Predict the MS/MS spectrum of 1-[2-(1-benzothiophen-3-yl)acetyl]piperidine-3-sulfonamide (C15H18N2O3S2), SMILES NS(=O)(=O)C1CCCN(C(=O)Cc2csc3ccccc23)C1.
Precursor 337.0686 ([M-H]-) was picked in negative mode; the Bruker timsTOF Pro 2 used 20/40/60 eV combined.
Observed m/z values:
78.9743:9 79.9820:14 163.0546:100 173.0067:3 337.0698:22
